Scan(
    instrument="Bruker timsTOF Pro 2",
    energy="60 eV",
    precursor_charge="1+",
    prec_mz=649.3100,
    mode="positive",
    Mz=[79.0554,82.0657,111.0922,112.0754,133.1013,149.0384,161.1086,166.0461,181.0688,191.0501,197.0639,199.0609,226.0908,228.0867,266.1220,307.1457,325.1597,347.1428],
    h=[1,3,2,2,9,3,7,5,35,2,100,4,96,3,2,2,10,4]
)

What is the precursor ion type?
[2M+H]+
Proposed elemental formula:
C16H24N2O3S
Annotated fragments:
226.0908 C11H16NO2S+, 197.0639 C10H13O2S+, 181.0688 C10H13OS+, 133.1013 C10H13+
Functional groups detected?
amide, sulfonamide, benzene ring
In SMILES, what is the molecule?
C=CCNC(=O)CCNS(=O)(=O)c1ccc(C(C)(C)C)cc1
